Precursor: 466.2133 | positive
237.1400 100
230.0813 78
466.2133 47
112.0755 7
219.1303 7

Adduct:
[M+H]+
Which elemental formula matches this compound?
C26H28FN3O4
Top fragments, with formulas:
237.1400 C13H18FN2O+, 230.0813 C13H12NO3+, 112.0755 C6H10NO+
RDBE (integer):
14
2D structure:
O=C(NCc1ccc(F)cc1)C1CCN(C(=O)CCCN2C(=O)c3ccc(C)cc3C2=O)CC1
Which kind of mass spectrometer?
Orbitrap ID-X
Energy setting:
NCE 20%
